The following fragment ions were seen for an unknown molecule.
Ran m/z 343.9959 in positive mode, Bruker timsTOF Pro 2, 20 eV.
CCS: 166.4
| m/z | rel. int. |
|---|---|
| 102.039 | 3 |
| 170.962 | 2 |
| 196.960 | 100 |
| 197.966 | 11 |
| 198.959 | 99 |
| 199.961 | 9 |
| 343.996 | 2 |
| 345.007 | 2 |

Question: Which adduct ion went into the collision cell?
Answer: [M+H]+
Question: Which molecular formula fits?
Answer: C13H14BrNO3S
Question: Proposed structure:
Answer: Cc1c(Br)cccc1C(=O)NC1(C(=O)O)CCSC1
